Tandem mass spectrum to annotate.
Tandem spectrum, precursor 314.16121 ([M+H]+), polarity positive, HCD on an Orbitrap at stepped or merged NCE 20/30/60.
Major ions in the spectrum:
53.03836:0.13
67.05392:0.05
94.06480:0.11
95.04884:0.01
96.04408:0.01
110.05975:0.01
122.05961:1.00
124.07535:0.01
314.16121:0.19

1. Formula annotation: C16H19N5O2
2. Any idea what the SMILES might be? COc1ccc(CN2CCC(NC(=O)c3cnccn3)C2)cn1
3. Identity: N-{1-[(6-METHOXYPYRIDIN-3-YL)METHYL]PYRROLIDIN-3-YL}PYRAZINE-2-CARBOXAMIDE
